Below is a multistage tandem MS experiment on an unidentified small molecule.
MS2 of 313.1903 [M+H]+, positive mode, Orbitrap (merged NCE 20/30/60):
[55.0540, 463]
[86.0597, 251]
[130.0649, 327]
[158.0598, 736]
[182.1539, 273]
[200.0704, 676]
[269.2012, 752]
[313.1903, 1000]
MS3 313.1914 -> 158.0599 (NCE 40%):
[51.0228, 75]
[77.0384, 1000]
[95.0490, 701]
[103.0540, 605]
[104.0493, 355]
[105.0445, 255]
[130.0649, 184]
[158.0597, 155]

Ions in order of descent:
C19H25N2O2+ -(C9H17NO)-> C10H8NO+
Q: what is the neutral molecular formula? C19H24N2O2. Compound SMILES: O=C(CCc1conc1-c1ccccc1)NCC1CCCCC1. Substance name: N-(CYCLOHEXYLMETHYL)-3-(3-PHENYL-1,2-OXAZOL-4-YL)PROPANAMIDE.
